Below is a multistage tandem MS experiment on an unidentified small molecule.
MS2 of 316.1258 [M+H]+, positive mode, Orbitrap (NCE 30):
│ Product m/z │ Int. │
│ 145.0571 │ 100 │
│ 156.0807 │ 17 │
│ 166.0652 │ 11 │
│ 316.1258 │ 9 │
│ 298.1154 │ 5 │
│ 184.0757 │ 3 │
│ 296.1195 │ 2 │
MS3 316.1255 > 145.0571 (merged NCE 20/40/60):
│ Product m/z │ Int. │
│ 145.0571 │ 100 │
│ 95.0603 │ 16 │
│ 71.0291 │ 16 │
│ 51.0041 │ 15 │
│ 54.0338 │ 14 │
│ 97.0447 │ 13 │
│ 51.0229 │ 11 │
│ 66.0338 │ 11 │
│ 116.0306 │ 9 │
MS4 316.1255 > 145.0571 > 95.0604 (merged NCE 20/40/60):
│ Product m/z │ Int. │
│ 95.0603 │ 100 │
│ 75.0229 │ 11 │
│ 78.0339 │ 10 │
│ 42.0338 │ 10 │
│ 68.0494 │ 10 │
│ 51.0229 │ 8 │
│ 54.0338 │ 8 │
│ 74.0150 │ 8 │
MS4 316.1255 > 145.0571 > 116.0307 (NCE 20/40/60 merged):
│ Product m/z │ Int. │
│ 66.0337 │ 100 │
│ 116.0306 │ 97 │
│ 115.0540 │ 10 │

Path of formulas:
C17H16F2N3O+ -(C11H9NO)-> C6H7F2N2+ -(CF2)-> C5H7N2+
C17H16F2N3O+ -(C11H9NO)-> C6H7F2N2+ -(CH3N)-> C5H4F2N+
Formula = C17H15F2N3O
Smiles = Cc1cc(C(F)F)nn1CC(=O)Nc1cccc2ccccc12
